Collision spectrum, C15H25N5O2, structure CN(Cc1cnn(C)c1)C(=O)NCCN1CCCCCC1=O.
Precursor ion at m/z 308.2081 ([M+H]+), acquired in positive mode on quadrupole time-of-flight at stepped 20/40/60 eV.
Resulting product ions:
#peak_mz  abundance  Annotation
95.061  100  C5H7N2+
183.113  15  C9H15N2O2+
140.107  11  C8H14NO+
126.103  8  C6H12N3+
99.056  3  C4H7N2O+
251.187  2  C13H23N4O+
